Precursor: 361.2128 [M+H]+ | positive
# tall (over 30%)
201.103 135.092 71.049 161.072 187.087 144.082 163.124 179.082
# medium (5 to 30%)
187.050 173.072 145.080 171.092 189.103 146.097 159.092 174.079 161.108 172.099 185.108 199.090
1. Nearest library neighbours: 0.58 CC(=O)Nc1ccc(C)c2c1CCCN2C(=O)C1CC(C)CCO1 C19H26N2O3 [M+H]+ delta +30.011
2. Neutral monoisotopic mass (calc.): 360.2049
3. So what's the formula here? C20H28N2O4
4. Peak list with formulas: 201.103 C12H13N2O+, 189.103 C11H13N2O+, 187.087 C11H11N2O+, 173.072 C10H9N2O+, 171.092 C11H11N2+, 163.124 C10H15N2+, 144.082 C10H10N+, 71.049 C4H7O+
5. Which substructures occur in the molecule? amide, carbamate, benzene ring
6. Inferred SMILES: Cc1ccc(NC(=O)OC(C)(C)C)c2c1N(C(=O)C1CCCO1)CCC2
7. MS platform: Bruker timsTOF Pro 2
8. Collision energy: 60 eV
9. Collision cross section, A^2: 188.7
